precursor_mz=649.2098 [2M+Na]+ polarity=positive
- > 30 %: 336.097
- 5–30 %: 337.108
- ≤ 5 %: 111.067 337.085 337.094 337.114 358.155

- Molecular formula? C13H19N3O4S
- MS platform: Bruker timsTOF Pro 2
- Collision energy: 20 eV
- CCS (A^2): 244.5
